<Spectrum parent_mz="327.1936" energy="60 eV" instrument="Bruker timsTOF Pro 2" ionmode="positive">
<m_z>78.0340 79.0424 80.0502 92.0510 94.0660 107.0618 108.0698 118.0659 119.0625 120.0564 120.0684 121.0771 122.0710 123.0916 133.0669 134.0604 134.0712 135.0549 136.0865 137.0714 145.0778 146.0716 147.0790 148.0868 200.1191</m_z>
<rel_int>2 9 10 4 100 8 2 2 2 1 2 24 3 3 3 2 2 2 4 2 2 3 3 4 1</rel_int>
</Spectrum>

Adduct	[M+H]+
Neutral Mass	326.1855
Precursor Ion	C17H23N6O+
Fragments	121.0771 C7H9N2+; 94.0660 C6H8N+; 80.0502 C5H6N+
Formula	C17H22N6O
Rdbe	10
Groups	amide, aniline nitrogen, pyridine, piperidine, pyrimidine
Smiles	c1cnc(N(C)C)cc1C(=O)N1CCCC(c2ccnc(N)n2)C1
